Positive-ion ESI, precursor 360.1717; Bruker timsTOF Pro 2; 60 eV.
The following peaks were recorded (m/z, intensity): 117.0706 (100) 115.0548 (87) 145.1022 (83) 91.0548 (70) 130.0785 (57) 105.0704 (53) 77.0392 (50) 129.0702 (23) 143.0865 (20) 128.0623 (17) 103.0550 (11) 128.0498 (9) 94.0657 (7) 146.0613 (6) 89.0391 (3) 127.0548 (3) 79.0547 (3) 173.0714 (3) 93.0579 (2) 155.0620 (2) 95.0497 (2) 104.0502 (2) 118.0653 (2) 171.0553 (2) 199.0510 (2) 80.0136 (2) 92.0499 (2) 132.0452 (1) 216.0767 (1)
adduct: [M+H]+
formula: C22H21N3O2
name: N-(3,3-dimethyl-2,3-dihydro-1H-inden-1-yl)-6-oxo-1-phenyl-1,6-dihydropyridazine-3-carboxamide
smiles: CC1(C)CC(NC(=O)c2ccc(=O)n(-c3ccccc3)n2)c2ccccc21
